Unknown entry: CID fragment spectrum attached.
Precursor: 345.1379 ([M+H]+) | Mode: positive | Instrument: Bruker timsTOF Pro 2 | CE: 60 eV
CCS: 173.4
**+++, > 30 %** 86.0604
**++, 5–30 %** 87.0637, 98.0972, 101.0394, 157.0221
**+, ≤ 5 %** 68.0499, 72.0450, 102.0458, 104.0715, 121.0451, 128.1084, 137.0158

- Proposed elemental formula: C16H22ClFN2O3
- Putative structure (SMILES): CC(O)CC1COCCN1C(=O)NCCc1c(F)cccc1Cl
- What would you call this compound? N-[2-(2-chloro-6-fluorophenyl)ethyl]-3-(2-hydroxypropyl)morpholine-4-carboxamide
